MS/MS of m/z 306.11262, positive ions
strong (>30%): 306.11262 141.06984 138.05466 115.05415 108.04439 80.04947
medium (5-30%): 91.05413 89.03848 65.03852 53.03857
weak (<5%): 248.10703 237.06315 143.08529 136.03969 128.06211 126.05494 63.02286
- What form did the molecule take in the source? [M+H]+
- Determine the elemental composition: C19H15NO3
- Which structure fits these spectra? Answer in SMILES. O=C(Cc1ccc2ccccc2c1)Nc1ccc2c(c1)OCO2
- Name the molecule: N-(1,3-benzodioxol-5-yl)-2-(2-naphthyl)acetamide
- Instrument: Orbitrap ID-X, MSn scans merged into one pseudo-MS2
- Energy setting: NCE 20/30/40/60 merged
